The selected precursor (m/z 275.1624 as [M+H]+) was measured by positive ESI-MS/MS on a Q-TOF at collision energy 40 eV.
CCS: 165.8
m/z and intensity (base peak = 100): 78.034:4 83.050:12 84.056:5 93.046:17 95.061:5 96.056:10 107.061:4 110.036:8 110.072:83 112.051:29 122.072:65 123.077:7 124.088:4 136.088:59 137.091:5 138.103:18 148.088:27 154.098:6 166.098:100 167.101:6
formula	C13H18N6O
smiles	Cc1nccc(NCC2CCOC2c2nnc(C)[nH]2)n1
name	2-methyl-N-{[(2S,3S)-2-(5-methyl-4H-1,2,4-triazol-3-yl)oxolan-3-yl]methyl}pyrimidin-4-amine
